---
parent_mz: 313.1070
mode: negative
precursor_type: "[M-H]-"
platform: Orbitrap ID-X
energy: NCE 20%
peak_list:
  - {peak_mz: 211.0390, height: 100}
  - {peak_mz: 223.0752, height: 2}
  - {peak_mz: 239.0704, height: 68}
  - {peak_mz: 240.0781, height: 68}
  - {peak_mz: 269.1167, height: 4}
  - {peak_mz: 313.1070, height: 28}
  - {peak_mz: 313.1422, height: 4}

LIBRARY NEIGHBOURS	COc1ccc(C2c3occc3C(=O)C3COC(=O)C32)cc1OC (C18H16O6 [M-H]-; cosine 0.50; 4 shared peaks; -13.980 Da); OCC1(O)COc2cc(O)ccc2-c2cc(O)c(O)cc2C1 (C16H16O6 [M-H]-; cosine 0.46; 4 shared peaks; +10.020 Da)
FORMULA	C18H18O5
FRAGMENTS	240.0781 C15H12O3-; 239.0704 C15H11O3-; 211.0390 C13H7O3-
SMILES	CCOc1ccc(C(=O)c2ccccc2C(=O)O)cc1OCC
